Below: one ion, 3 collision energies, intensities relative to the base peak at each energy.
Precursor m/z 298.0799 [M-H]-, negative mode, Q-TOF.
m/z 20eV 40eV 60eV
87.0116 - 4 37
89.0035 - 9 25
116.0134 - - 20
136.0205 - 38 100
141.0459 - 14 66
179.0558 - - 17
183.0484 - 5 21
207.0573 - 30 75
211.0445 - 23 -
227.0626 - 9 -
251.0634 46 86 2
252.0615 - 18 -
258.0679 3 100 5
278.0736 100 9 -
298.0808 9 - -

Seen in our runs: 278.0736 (C16H9FN3O-) tops the low-energy scan, 136.0205 (C7H3FNO-) tops the high-energy scan.
1. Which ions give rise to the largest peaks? 278.0736 C16H9FN3O-; 258.0679 C16H8N3O-; 211.0445 C13H6FNO-; 183.0484 C12H6FN-; 141.0459 C9H5N2-; 136.0205 C7H3FNO-; 116.0134 C7H2NO-; 87.0116 C6HN-
2. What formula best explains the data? C16H11F2N3O
3. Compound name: N-(2,4-difluorophenyl)-3-(1H-pyrazol-1-yl)benzamide
4. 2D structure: O=C(Nc1ccc(F)cc1F)c1cccc(-n2cccn2)c1
